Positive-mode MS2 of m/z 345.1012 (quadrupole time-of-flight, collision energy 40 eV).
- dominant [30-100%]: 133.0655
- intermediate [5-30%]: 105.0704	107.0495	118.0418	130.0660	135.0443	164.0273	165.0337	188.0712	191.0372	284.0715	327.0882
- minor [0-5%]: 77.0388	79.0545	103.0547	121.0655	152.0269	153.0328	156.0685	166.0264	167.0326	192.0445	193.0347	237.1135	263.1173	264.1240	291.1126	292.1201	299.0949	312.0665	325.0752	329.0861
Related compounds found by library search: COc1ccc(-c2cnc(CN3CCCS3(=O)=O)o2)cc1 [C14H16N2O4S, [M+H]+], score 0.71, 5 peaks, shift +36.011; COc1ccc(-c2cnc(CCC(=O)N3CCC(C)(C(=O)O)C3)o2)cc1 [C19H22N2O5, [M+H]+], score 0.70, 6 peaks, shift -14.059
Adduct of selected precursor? [M+H]+
What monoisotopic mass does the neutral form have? 344.0928
What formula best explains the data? C18H17ClN2O3
Does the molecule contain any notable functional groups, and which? alcohol, methoxy, aniline nitrogen, benzene ring, aryl chloride
Deduced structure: COc1cccc(-c2cnc(CNc3cc(CO)ccc3Cl)o2)c1
Best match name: [4-chloro-3-({[5-(3-methoxyphenyl)-1,3-oxazol-2-yl]methyl}amino)phenyl]methanol
